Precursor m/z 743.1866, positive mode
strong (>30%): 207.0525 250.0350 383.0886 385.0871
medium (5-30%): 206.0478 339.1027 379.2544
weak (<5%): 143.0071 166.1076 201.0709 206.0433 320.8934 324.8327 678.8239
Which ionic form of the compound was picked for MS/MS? [2M+Na]+
Exact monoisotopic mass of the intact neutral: 360.0989
Anyone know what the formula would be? C17H17ClN4O3
Note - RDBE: 11
What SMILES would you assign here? O=C(NC(C(=O)O)c1ccccc1)c1nc(N2CCCC2)ncc1Cl
Substance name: (2R)-2-{[5-chloro-2-(pyrrolidin-1-yl)pyrimidin-4-yl]formamido}-2-phenylacetic acid
Which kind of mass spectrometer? Bruker timsTOF Pro 2
Which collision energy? 60 eV
CCS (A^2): 275.0
